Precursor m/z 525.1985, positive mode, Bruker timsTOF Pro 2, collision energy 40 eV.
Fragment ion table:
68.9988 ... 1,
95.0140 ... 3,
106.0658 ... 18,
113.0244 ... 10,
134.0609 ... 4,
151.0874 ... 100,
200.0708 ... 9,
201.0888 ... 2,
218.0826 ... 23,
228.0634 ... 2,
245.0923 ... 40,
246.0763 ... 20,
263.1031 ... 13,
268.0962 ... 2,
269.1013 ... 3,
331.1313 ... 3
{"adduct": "[2M+H]+", "formula": "C13H14N2O4", "fragments": "245.0923 C13H13N2O3+, 218.0826 C12H12NO3+, 151.0874 C8H11N2O+", "rdbe": "8", "smiles": "NC(=O)Cc1ccc(NC(=O)C2(C(=O)O)CC2)cc1"}
